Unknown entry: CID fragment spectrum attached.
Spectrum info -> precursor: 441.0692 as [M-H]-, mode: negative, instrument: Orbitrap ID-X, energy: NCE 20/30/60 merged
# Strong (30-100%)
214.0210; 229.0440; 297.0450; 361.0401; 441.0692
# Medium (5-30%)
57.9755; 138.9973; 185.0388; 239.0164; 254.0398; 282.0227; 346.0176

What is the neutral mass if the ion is [M-H]-? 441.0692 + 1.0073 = 442.0765 Da.
Exam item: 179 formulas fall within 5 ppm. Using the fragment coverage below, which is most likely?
C15H19ClN8O2S2 +0.9 ppm, 100%
C20H18N4O4S2 -1.1 ppm, 100%
C14H17F3N4O7S -1.2 ppm, 100%
Equal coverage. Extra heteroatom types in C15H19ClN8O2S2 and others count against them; C20H18N4O4S2 stands (-1.1 ppm, RDBE 14).
Peak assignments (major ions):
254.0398 C13H8N3OS-, loss of C7H9NO3S
229.0440 C12H9N2OS-, loss of C8H8N2O3S
185.0388 C7H9N2O2S-, loss of C13H8N2O2S
138.9973 C5H3N2OS-, loss of C15H14N2O3S
Substructures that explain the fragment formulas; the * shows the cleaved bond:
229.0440 *c1sc2nc3ccc(OC)cc3cc2c1N
185.0388 *Nc1nc(CC(=O)OCC)cs1
Conclusion: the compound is c1(NC(=O)c2sc3nc4ccc(OC)cc4cc3c2N)nc(CC(=O)OCC)cs1, formula C20H18N4O4S2.
